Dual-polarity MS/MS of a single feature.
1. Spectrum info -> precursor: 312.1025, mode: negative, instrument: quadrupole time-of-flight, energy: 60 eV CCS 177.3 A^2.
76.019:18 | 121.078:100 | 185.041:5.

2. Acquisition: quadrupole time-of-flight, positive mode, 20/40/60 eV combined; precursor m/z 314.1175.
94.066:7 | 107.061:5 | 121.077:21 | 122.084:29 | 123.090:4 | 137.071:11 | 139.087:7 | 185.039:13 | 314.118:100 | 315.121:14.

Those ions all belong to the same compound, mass 313.1098 from 312.1025 as [M-H]-, 313.1102 from 314.1175 as [M+H]+.
1. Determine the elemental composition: C13H19N3O4S
2. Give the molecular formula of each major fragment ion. from the [M-H]- precursor, 185.041 C7H9N2O2S-; 121.078 C7H9N2-; 76.019 C5H2N-
3. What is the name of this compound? 1-{[6-(dimethylamino)pyridin-3-yl]sulfonyl}piperidine-2-carboxylic acid
4. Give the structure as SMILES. CN(C)c1ccc(S(=O)(=O)N2CCCCC2C(=O)O)cn1
